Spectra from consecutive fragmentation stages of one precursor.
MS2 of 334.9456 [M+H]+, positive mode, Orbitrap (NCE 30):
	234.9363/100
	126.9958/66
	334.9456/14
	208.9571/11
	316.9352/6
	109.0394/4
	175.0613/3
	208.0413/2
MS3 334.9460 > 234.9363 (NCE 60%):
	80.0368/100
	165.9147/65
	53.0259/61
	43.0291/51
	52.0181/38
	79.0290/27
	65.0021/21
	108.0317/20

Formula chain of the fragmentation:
C8H8IN4OS+ -(C3H4N2S)-> C5H4IN2O+
FORMULA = C8H7IN4OS
NAME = 4-iodo-1-methyl-N-(1,3-thiazol-2-yl)-1H-pyrazole-5-carboxamide
SMILES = Cn1ncc(I)c1C(=O)Nc1nccs1
